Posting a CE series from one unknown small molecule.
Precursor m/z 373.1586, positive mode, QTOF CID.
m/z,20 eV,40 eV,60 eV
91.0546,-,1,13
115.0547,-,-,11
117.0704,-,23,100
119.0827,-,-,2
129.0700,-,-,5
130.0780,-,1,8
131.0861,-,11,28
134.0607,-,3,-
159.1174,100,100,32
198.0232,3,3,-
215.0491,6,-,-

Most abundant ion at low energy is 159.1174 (C12H15+); at high energy it is 117.0704 (C9H9+).
Precursor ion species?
[M+H]+
Major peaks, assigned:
159.1174 C12H15+, 131.0861 C10H11+, 117.0704 C9H9+, 115.0547 C9H7+, 91.0546 C7H7+
Molecular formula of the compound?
C20H24N2O3S
Predicted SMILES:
Cc1ccc(S(N)(=O)=O)cc1C(=O)NC(C)c1ccc2c(c1)CCCC2
Which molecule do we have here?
2-methyl-5-sulfamoyl-N-[1-(5,6,7,8-tetrahydronaphthalen-2-yl)ethyl]benzamide
